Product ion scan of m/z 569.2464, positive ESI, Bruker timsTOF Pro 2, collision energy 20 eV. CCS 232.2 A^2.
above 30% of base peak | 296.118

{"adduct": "[2M+Na]+", "formula": "C15H16FN3O", "rdbe": "9"}
